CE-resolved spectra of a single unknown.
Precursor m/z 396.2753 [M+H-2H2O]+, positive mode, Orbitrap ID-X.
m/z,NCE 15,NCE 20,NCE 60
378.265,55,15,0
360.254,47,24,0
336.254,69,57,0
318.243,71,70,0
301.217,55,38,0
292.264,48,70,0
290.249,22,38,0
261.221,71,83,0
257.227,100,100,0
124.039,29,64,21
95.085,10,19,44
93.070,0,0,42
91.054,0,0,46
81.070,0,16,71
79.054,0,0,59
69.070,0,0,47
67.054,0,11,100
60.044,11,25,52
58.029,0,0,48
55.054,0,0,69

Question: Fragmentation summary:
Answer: 378.265 C22H36NO4+; 360.254 C22H34NO3+; 336.254 C20H34NO3+; 261.221 C18H29O+; 124.039 C6H6NO2+; 95.085 C7H11+; 93.070 C7H9+; 91.054 C7H7+
Question: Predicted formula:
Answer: C22H41NO7
Question: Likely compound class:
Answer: Sphingolipids / Ceramides
Question: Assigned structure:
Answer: CCCCCCC(O)CCCCCCC=CC(O)C(O)C(O)C(NC(C)=O)C(=O)O
Question: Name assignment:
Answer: Sphingofungin D
Question: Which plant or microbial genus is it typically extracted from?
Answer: Aspergillus
